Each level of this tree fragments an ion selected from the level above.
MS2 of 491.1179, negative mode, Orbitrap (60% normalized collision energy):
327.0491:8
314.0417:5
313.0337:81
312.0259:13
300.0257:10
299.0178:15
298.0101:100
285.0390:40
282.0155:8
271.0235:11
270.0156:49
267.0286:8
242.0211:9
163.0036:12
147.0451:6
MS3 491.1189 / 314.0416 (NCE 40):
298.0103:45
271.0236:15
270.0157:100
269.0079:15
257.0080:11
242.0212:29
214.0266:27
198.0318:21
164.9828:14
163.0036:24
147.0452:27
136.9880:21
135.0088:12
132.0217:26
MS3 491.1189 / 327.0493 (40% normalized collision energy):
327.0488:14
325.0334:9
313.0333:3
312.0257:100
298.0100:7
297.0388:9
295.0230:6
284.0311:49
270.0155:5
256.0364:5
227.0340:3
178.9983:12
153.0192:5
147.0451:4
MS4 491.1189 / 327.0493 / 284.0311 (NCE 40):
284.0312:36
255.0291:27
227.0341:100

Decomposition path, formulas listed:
C23H23O12-, minus C7H13O5 gives C16H10O7-
C23H23O12-, minus C6H12O5 gives C17H11O7-, minus C2H3O gives C15H8O6-
So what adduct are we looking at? [M-H]-. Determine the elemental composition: C23H24O12. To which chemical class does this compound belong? Flavonoids / Flavonoid glycosides. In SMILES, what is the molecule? c1(O)c(OC)c(OC2OC(CO)C(O)C(O)C2O)cc2oc(-c3ccc(O)c(OC)c3)cc(=O)c12. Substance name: jaceoside. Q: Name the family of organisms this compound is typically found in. Asteraceae.
